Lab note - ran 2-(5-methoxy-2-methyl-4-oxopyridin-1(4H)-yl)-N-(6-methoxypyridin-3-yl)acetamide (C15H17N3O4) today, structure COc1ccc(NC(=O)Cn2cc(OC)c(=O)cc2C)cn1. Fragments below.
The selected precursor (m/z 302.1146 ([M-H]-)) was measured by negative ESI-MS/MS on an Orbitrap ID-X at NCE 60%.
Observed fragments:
MODERATE: [138.055 [C7H8NO2-] 163.027 [C8H5NO3-] 214.061]
INTENSE: [108.032 [C5H4N2O-] 123.032 [C6H5NO2-]]
